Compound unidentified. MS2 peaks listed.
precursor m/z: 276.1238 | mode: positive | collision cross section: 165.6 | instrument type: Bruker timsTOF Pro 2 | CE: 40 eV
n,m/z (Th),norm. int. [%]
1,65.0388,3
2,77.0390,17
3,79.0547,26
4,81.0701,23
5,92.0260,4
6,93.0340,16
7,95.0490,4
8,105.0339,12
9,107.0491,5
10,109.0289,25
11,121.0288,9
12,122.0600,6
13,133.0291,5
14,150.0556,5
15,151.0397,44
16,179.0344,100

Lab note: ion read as [M+H]+, so M = 276.1238 - 1.0073 = 275.1165 Da.
Candidate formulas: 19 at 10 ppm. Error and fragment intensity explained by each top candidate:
C15H17NO4 +2.8 ppm, 95%
C13H19F2NOS +3.6 ppm, 81%
C10H18ClN5O2 +5.9 ppm, 85%
Best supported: C15H17NO4, mass error +2.8 ppm, RDBE 8.
Reading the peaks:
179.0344 C9H7O4+, loss of C6H11N
151.0397 C8H7O3+, loss of C7H11NO
122.0600 C7H8NO+, loss of C8H10O3
121.0288 C7H5O2+, loss of C8H13NO2
105.0339 C7H5O+, loss of C8H13NO3; benzoyl
93.0340 C6H5O+, loss of C9H13NO3
81.0701 C6H9+, loss of C9H9NO4
79.0547 C6H7+, loss of C9H11NO4
77.0390 C6H5+, loss of C9H13NO4; phenyl
Likely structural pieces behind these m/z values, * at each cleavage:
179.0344 *C(=O)c1cccc(OCC(=O)O)c1
151.0397 *c1cccc(OCC(=O)O)c1
122.0600 *C(=O)NCC1CC=CC1
121.0288 *Oc1cccc(C(*)=O)c1
Formula C15H17NO4 - structure O=C(O)COc1cccc(C(=O)NCC2CC=CC2)c1.
